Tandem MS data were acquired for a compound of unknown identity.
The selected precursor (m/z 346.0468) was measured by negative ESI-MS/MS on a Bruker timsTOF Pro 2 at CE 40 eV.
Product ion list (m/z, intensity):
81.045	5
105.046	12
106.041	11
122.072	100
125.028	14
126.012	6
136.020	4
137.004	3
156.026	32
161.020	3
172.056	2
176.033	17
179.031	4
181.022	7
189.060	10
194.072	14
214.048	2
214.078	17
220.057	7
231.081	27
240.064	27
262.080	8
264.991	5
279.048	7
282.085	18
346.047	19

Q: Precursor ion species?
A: [M-H]-
Q: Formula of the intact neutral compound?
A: C13H12F3N3O3S
Q: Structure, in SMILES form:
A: Cc1cc(C)nc(NS(=O)(=O)c2ccc(OC(F)F)c(F)c2)n1
